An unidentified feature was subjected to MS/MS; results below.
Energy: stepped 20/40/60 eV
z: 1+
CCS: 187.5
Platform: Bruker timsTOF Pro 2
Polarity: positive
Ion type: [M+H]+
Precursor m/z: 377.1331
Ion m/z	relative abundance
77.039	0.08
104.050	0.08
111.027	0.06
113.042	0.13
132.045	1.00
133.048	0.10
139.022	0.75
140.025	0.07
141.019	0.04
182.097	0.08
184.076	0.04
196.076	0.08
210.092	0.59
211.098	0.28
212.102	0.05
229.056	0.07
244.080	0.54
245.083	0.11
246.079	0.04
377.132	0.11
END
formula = C22H20N2O2S
smiles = Cc1cc(C(=O)Nc2ccccc2COc2ccc(CC#N)cc2)sc1C
name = N-(2-{[4-(cyanomethyl)phenoxy]methyl}phenyl)-4,5-dimethylthiophene-2-carboxamide
